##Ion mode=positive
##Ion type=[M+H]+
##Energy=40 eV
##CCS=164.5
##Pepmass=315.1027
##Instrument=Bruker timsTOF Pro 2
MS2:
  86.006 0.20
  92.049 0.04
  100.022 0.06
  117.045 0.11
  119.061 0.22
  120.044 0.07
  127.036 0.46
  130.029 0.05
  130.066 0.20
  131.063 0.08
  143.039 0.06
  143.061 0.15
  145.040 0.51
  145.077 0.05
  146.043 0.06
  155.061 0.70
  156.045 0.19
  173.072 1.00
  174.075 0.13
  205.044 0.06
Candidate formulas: C9H17F2N4O4P (-0.4 ppm), C16H17F3OS (+0.6 ppm), C14H14N6OS (+1.4 ppm), C11H21ClFN2O3P (-2.6 ppm), C10H22N2O5S2 (-5.1 ppm); 60 CHNOPSFCl formulas within 10 ppm. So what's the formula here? C14H14N6OS. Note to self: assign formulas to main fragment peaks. 173.072 C10H9N2O+; 156.045 C10H6NO+; 155.061 C10H7N2+; 145.040 C8H5N2O+; 143.061 C9H7N2+; 130.066 C9H8N+; 119.061 C7H7N2+; 86.006 C3H4NS+. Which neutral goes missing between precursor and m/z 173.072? C4H6N4S. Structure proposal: N#Cc1ccccc1NC(=O)CCSc1nnnn1C1CC1.
